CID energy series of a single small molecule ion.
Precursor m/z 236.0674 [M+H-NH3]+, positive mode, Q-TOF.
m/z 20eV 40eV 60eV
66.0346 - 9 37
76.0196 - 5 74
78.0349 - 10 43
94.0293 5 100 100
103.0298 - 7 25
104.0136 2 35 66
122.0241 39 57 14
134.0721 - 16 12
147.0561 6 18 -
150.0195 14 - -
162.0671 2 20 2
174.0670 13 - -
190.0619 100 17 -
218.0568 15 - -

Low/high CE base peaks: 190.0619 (C9H8N3O2+) / 94.0293 (C5H4NO+).
{"formula": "C10H12N4O4", "smiles": "NC(=O)NCCNC(=O)c1cccc(C(=O)O)n1", "name": "6-{[2-(carbamoylamino)ethyl]carbamoyl}pyridine-2-carboxylic acid"}
